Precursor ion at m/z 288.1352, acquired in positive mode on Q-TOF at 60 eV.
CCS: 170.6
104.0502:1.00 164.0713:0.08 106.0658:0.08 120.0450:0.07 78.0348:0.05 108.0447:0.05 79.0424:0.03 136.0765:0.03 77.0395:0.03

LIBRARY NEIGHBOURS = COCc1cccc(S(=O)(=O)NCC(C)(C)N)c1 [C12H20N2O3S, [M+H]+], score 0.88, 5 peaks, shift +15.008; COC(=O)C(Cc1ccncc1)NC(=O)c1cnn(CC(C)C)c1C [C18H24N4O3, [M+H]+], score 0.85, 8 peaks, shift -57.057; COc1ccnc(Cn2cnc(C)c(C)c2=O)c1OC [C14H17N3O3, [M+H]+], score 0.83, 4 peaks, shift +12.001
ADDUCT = [M+H]+
CANDIDATE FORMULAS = C12H18FN3O4 (-0.7 ppm), C15H17N3O3 (+3.2 ppm), C10H17F4N3O2 (+7.8 ppm); 27 CHNOPSFCl formulas within 10 ppm
FORMULA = C15H17N3O3
RDBE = 9
GROUPS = ester; amide; methoxy; pyridine
SMILES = COC(=O)C(Cc1ccncc1)NC(=O)c1cccn1C
NAME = methyl 2-[(1-methyl-1H-pyrrol-2-yl)formamido]-3-(pyridin-4-yl)propanoate
